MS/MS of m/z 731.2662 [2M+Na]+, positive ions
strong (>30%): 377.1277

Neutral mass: 354.1380. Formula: C20H19FN2O3. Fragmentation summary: 377.1277 C20H19FN2NaO3+. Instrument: Bruker timsTOF Pro 2. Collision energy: 60 eV. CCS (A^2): 264.7.
